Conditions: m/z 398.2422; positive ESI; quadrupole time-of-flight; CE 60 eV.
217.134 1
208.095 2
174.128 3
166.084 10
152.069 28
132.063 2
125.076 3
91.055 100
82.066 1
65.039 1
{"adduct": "[M+H]+", "neutral_mass": "397.2341", "formula": "C21H30F3N3O", "fragments": "166.084 C7H11F3N+, 152.069 C6H9F3N+", "rdbe": "7", "name": "N-(1-benzylpiperidin-4-yl)-3,3-dimethyl-4-(trifluoromethyl)piperidine-1-carboxamide", "smiles": "CC1(C)CN(C(=O)NC2CCN(Cc3ccccc3)CC2)CCC1C(F)(F)F"}
